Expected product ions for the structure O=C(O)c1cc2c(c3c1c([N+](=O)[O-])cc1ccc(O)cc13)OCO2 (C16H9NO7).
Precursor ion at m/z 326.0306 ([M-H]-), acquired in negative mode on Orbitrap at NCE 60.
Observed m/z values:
> 30 %:
206.0363 [C14H6O2-]
5–30 %:
178.0415; 180.0572; 207.0442 [C14H7O2-]; 208.0520 [C14H8O2-]; 235.0392 [C15H7O3-]; 236.0469 [C15H8O3-]
≤ 5 %:
219.0443 [C15H7O2-]; 239.0341 [C14H7O4-]; 252.0418 [C15H8O4-]
